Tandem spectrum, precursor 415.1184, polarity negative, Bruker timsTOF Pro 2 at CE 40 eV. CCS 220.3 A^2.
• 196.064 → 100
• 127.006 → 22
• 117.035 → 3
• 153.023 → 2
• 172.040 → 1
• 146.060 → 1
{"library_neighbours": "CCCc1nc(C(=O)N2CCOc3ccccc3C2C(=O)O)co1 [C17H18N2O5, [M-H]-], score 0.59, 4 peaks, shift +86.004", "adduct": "[M+HCOO]-", "formula": "C19H19ClN4O2", "name": "N-[(1-benzofuran-2-yl)methyl]-4-(5-chloropyridin-2-yl)piperazine-1-carboxamide", "smiles": "O=C(NCc1cc2ccccc2o1)N1CCN(c2ccc(Cl)cn2)CC1"}
